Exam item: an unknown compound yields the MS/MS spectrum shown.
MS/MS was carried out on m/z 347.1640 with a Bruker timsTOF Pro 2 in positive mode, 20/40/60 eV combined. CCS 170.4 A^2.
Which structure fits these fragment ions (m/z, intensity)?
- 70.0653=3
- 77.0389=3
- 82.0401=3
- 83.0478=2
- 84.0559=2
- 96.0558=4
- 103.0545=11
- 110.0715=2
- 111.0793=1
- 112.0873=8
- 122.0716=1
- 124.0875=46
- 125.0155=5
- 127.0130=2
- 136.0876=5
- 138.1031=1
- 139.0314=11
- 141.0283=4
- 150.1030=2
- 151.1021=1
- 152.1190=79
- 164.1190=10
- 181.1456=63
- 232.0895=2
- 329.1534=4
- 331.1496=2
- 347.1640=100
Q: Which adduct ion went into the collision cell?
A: [M+H]+
Q: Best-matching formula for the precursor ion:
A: C18H24ClN4O+
Q: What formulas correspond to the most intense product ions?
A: 181.1456 C9H17N4+; 152.1190 C8H14N3+; 124.0875 C6H10N3+
Q: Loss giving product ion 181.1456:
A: C9H7ClO
Q: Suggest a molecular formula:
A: C18H23ClN4O
Q: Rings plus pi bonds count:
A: 9
Q: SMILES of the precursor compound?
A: CCn1cnnc1C1CCCN(C(=O)CCc2cccc(Cl)c2)C1
Q: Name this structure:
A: 3-(3-chlorophenyl)-1-[3-(4-ethyl-4H-1,2,4-triazol-3-yl)piperidin-1-yl]propan-1-one
